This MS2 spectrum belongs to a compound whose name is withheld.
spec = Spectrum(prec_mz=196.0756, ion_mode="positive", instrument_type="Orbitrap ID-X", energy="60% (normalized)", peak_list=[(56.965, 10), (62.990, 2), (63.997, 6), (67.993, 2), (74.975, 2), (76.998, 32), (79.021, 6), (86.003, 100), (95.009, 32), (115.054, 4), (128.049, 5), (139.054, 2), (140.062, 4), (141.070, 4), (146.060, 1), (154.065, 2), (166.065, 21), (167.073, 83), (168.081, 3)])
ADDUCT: [M+H-H2O]+
FORMULA: C13H11NO2
SMILES: O=C(O)C1(c2nccc3ccccc23)CC1
